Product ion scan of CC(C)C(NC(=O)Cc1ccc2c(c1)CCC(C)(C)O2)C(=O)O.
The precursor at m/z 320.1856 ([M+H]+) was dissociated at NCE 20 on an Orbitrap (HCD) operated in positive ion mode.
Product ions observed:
118.0862 100
175.1118 86
72.0807 60
274.1801 24
320.1856 15
302.1750 3
